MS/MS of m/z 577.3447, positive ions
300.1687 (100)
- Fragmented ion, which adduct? [2M+Na]+
- Predicted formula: C15H23N3O2
- Which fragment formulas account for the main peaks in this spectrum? 300.1687 C15H23N3NaO2+
- Which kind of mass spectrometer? Bruker timsTOF Pro 2
- CE: 20 eV
- CCS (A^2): 243.8
